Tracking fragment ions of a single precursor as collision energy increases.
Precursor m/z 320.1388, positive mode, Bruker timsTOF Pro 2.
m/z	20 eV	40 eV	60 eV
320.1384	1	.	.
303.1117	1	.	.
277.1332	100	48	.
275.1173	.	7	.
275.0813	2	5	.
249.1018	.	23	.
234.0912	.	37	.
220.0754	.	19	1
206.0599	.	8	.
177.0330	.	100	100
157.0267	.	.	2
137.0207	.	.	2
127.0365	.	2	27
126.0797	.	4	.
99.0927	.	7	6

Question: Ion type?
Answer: [M+H]+
Question: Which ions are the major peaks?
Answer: 277.1332 C13H17F4N2+; 249.1018 C11H13F4N2+; 234.0912 C11H12F4N+; 220.0754 C10H10F4N+
Question: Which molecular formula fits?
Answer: C14H17F4N3O
Question: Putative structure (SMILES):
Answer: NC(=O)N1CCCN(Cc2cc(F)cc(C(F)(F)F)c2)CC1
